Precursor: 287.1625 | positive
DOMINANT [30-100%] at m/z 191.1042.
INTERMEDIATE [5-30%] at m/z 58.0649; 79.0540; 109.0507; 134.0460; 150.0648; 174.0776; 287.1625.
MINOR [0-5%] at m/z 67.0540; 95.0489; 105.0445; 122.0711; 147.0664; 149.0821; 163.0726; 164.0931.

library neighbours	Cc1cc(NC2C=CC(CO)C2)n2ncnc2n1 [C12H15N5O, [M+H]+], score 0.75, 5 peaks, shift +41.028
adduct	[M+H]+
neutral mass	286.1542
formula	C14H18N6O
smiles	Nc1nc(NC2CC2)c2ncn(C3C=CC(CO)C3)c2n1
name	abacavir
instrument	Orbitrap ID-X
collision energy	stepped or merged NCE 20/30/60
